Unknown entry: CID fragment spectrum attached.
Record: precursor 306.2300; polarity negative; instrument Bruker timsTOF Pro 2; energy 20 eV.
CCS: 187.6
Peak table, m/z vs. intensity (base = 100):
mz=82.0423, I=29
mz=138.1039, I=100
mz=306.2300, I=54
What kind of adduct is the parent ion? [M-H]-
Give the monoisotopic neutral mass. 307.2372
Give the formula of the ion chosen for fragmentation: C16H28N5O-
Key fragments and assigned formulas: 138.1039 C7H12N3-; 82.0423 C3H4N3-
What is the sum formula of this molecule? C16H29N5O
Does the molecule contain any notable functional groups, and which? tertiary amine; urea; piperidine; pyrazole
Structure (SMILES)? CCCN1CCC(NC(=O)Nc2ccnn2C(C)CC)CC1
